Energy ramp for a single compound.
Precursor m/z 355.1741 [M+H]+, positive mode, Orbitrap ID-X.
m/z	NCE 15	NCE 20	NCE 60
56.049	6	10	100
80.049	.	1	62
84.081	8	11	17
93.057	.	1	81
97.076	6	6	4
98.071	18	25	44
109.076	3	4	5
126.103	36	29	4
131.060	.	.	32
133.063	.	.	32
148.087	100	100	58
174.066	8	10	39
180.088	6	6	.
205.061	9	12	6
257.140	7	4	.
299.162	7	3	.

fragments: 131.060 C8H7N2+; 93.057 C6H7N+; 84.081 C5H10N+; 80.049 C5H6N+; 56.049 C3H6N+
formula: C15H18N10O
smiles: Cc1nnnn1-c1cccc(NC(=O)NC2CCc3nnnn3CC2)c1
